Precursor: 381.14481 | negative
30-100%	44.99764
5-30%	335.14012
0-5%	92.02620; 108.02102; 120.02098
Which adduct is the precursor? [M+HCOO]-. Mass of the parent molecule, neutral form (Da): 336.1474. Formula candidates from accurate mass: C12H24N4O5S (-0.4 ppm), C8H20F4N8S (-0.5 ppm), C17H24ClF3O (-0.5 ppm), C20H20N2O3 (-2.3 ppm), C13H26ClN4O2P (-4.7 ppm); 27 CHNOPSFCl formulas within 5 ppm. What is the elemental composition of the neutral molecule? C20H20N2O3. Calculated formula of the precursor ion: C21H21N2O5-. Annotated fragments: 120.02098 C7H4O2-, 92.02620 C6H4O-. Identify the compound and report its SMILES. n1cc(CNC(=O)c2ccc(OC(C)C)cc2)cc(-c2ccoc2)c1. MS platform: Orbitrap ID-X. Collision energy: stepped or merged NCE 15/20/60.
